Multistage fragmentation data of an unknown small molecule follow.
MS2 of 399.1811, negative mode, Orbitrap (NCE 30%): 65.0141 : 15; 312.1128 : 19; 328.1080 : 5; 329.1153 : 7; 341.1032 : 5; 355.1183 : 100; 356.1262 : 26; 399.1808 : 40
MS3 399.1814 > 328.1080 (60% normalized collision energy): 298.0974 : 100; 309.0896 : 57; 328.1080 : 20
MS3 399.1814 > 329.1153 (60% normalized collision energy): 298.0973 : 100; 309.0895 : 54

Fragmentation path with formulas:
C24H23N4O2- -(C4H9N)-> C20H14N3O2-
C24H23N4O2- -(C4H8N)-> C20H15N3O2-
1. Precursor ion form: [M-H]-
2. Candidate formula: C24H24N4O2
3. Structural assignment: Cc1[nH]nc2c1C(c1cc(CO)cc(-c3ccccc3)c1)(C(C)C)C(C#N)=C(N)O2
4. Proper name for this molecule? SHIN1
